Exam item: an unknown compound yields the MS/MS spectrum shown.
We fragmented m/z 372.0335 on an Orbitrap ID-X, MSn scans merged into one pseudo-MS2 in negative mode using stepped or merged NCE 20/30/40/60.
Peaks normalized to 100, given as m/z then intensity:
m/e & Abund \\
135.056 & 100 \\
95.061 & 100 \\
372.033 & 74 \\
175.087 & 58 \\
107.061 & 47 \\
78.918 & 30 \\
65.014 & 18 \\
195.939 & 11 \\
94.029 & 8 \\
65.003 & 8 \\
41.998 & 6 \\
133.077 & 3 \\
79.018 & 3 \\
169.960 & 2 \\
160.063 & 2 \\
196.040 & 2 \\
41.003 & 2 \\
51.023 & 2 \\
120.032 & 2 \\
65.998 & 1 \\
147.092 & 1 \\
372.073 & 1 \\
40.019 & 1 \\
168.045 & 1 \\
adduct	[M-H]-
formula	C17H16BrN3O2
smiles	Cc1cc(C)n(Cc2ccc(C(=O)Nc3cccc(Br)c3)o2)n1
